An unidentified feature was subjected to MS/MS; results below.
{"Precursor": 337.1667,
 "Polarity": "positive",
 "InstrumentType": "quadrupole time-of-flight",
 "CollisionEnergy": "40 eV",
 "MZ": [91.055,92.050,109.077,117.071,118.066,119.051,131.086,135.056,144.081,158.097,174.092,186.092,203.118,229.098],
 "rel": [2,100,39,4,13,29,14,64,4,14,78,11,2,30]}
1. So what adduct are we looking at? [M+H]+
2. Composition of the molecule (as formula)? C19H20N4O2
3. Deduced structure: O=C(NCCc1coc(-c2ccc(C)cc2)n1)NCc1ccccn1
